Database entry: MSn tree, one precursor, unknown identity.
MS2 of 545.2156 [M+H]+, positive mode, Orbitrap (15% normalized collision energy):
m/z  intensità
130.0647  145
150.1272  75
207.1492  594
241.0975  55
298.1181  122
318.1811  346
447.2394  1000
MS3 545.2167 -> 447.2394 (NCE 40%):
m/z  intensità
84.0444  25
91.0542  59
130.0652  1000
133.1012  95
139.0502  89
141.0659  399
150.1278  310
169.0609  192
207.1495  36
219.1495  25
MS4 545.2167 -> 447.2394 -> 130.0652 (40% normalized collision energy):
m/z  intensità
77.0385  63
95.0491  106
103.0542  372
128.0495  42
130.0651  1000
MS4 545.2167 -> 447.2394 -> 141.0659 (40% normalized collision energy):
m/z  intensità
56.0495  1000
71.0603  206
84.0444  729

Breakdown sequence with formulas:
C26H34N4O7P+ -(H3O4P)-> C26H31N4O3+ -(C17H23N3O3)-> C9H8N+
C26H34N4O7P+ -(H3O4P)-> C26H31N4O3+ -(C20H22N2O)-> C6H9N2O2+
Q: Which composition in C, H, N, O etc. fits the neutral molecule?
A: C26H33N4O7P
Q: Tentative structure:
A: C(CCCc1ccccc1)NC(=O)CNC(=O)C(COP(=O)(O)O)NC(=O)CCc1c[nH]c2ccccc12
Q: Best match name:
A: BRCA1-IN-2
